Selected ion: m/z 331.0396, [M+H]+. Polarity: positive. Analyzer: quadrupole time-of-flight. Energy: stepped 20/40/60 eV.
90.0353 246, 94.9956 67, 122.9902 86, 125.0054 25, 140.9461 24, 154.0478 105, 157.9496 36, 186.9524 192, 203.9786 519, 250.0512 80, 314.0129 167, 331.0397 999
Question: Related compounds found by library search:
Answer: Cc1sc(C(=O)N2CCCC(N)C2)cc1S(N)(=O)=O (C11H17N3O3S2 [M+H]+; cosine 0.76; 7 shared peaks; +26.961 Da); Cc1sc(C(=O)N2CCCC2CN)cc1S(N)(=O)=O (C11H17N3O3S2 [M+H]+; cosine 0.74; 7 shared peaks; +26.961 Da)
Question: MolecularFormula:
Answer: C10H13F3N2O3S2
Question: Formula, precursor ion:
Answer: C10H14F3N2O3S2+
Question: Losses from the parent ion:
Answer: H3N (ammonia) to 314.0129
Question: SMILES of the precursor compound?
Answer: Cc1cc(S(N)(=O)=O)sc1C(=O)N(C)CCC(F)(F)F
